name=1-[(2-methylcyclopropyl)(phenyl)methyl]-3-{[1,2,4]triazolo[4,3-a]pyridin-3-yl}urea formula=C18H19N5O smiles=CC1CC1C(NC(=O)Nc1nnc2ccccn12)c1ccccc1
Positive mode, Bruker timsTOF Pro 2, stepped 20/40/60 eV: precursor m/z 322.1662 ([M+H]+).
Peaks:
77.038 2 C6H5+
91.054 36 C7H7+
93.045 13
103.054 5 C8H7+
105.070 15 C8H9+
115.054 17 C9H7+
116.062 8 C9H8+
117.070 43 C9H9+
128.062 6 C10H8+
129.070 7 C10H9+
130.078 16 C10H10+
135.067 28 C6H7N4+
143.086 7 C11H11+
145.102 100 C11H13+
161.046 22 C7H5N4O+
178.073 15 C7H8N5O+
305.140 8 C18H17N4O+
322.166 17 C18H20N5O+
Ion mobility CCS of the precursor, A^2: 174.2
